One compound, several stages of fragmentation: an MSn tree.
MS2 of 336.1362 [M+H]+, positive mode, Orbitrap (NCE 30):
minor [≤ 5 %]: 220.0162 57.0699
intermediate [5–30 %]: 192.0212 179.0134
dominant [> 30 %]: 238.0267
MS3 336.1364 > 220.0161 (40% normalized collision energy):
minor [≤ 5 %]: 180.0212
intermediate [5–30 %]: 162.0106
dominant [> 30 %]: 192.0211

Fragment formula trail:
C18H23ClNO3+ -(C7H16O)-> C11H7ClNO2+
What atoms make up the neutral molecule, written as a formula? C18H22ClNO3. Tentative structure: CCCCCC(C)OC(=O)COc1ccc(Cl)c2cccnc12. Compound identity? Cloquintocet-mexyl.
